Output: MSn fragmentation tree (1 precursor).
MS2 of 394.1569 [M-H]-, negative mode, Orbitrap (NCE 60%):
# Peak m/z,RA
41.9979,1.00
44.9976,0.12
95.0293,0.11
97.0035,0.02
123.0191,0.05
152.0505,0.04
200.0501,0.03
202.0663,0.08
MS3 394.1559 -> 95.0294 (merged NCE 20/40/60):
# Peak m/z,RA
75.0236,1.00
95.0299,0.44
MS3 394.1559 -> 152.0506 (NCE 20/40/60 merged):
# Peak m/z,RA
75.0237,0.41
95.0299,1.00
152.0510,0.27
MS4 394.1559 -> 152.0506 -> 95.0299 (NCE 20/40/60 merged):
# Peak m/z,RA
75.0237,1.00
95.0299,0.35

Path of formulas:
C22H21FN3O3- -(C16H17N3O3)-> C6H4F-
C22H21FN3O3- -(C11H15FN2O3)-> C11H6N-
formula	C22H22FN3O3
smiles	Cc1ccc(CN2C(=O)NC3(CCCN(C(=O)c4cccc(F)c4)C3)C2=O)cc1
